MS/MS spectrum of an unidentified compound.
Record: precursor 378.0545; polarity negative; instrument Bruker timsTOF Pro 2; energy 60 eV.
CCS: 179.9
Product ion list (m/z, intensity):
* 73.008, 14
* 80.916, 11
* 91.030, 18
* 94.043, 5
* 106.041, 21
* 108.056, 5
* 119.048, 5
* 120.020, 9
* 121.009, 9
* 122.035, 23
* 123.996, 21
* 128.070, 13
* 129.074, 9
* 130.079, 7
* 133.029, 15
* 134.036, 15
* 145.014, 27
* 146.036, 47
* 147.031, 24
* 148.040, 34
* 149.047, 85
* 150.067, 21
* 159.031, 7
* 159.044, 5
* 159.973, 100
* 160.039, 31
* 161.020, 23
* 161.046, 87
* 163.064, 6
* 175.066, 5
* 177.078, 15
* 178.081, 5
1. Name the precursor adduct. [M-H]-
2. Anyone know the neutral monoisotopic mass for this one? 379.0603
3. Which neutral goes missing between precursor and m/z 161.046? C9H9Cl2NO
4. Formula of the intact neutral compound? C16H15Cl2N5O2
5. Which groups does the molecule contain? amide; aniline nitrogen; benzene ring; pyrimidine; aryl chloride
6. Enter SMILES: CCN(CC(=O)Nc1c(Cl)cccc1Cl)c1ncnc2onc(C)c12
